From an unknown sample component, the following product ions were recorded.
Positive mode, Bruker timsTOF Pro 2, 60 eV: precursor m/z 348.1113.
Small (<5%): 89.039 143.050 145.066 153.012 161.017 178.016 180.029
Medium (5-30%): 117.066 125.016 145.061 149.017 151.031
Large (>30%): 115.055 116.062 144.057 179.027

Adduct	[M+H]+
Formula	C17H18ClN3O3
Groups	alcohol, tertiary amine, benzene ring, pyrrolidine, aryl chloride
Smiles	Cc1nnc(C2CC(O)CN2CC2=Cc3cc(Cl)ccc3OC2)o1
Name	(3R,5R)-1-[(6-chloro-2H-chromen-3-yl)methyl]-5-(5-methyl-1,3,4-oxadiazol-2-yl)pyrrolidin-3-ol
